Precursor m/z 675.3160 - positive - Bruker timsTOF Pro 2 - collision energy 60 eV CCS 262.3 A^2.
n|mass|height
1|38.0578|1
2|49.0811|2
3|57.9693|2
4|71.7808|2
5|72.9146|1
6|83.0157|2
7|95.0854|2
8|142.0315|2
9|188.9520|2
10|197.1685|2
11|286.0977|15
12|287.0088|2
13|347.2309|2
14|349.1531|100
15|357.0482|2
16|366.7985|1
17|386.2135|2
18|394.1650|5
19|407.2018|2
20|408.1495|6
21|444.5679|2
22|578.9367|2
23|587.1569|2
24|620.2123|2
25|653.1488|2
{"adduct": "[2M+Na]+", "neutral_mass": "326.1630", "fragments": "349.1531 C19H22N2NaO3+", "formula": "C19H22N2O3", "rdbe": "10", "groups": "amide; benzene ring; pyridine", "smiles": "CC1CC(CNC(=O)c2cc(Oc3ccccc3)ccn2)C(C)O1", "name": "N-[(2,5-dimethyloxolan-3-yl)methyl]-4-phenoxypyridine-2-carboxamide"}
